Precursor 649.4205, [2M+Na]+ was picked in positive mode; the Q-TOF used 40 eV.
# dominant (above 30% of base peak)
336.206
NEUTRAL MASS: 313.2154
FORMULA: C19H27N3O
FRAGMENTS: 336.206 C19H27N3NaO+
